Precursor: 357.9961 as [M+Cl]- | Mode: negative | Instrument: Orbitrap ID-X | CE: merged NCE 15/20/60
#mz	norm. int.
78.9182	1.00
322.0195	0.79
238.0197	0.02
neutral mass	323.0269
formula	C13H14BrN3O2
neutral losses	ClH (hydrogen chloride) to 322.0195
diagnostic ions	78.9182 = bromide
rdbe	8
smiles	O=C(O)c1cc(Br)cc(NCCCn2cccn2)c1
